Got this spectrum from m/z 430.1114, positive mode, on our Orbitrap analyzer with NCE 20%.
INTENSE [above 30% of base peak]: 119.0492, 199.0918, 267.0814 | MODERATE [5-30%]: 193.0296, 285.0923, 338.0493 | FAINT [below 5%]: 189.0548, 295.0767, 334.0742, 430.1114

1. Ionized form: [M+H]+
2. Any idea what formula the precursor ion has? C22H21FNO5S+
3. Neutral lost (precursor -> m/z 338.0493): C7H8
4. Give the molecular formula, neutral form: C22H20FNO5S
5. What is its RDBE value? 13
6. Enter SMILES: Cc1ccc(C(O)=C2C(=O)C(=O)N(C3CCS(=O)(=O)C3)C2c2ccccc2F)cc1
